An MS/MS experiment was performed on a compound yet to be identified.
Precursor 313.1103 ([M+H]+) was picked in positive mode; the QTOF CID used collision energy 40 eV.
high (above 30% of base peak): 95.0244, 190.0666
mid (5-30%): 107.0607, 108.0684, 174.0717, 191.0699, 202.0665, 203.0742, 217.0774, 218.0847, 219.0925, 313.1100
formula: C16H13FN4O2
smiles: O=C(NCc1ccnc(Oc2ccc(F)cc2)c1)c1cn[nH]c1
